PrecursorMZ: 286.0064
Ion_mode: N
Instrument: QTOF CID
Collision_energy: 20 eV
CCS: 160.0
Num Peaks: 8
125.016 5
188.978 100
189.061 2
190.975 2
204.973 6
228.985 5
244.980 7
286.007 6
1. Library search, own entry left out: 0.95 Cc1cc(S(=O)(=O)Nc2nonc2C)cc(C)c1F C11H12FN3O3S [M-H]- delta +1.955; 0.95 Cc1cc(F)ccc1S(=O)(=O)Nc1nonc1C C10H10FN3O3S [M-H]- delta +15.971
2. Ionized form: [M-H]-
3. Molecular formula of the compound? C10H10ClN3O3S
4. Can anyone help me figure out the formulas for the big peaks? 188.978 C7H6ClO2S-, 125.016 C7H6Cl-
5. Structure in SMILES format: Cc1ccc(S(=O)(=O)Nc2nonc2C)cc1Cl
